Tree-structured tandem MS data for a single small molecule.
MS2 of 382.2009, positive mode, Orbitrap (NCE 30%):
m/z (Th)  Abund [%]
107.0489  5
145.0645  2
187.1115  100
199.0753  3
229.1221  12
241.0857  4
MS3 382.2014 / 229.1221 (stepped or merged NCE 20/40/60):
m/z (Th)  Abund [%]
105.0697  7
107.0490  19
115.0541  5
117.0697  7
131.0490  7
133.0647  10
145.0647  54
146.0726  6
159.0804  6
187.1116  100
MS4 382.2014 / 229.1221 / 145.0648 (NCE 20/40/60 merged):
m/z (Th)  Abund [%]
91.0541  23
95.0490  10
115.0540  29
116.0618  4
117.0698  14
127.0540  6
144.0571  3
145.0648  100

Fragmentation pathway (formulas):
C23H28NO4+, minus C8H11NO2 gives C15H17O2+, minus C5H8O gives C10H9O+
Q: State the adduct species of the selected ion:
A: [M+NH4]+
Q: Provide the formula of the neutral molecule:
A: C23H24O4
Q: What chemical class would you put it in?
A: Benzene and substituted derivatives / Diphenylmethanes
Q: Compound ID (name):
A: cyclofenil
Q: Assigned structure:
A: CC(=O)Oc1ccc(C(=C2CCCCC2)c2ccc(OC(C)=O)cc2)cc1
